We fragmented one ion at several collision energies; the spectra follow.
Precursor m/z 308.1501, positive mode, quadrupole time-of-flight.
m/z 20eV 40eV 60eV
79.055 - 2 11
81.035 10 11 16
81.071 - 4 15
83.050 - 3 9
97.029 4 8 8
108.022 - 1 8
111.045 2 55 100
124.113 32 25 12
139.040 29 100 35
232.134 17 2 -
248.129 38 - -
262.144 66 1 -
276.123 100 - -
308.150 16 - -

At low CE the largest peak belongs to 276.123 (C15H18NO4+); by high CE, 111.045 (C6H7O2+) is largest.
Adduct	[M+H]+
Fragments	276.123 C15H18NO4+; 262.144 C15H20NO3+; 248.129 C14H18NO3+; 232.134 C14H18NO2+; 139.040 C7H7O3+; 124.113 C8H14N+; 111.045 C6H7O2+; 81.071 C6H9+
Formula	C16H21NO5
Smiles	COCc1ccc(C(=O)N2C(C(=O)O)CC3CCCCC32)o1
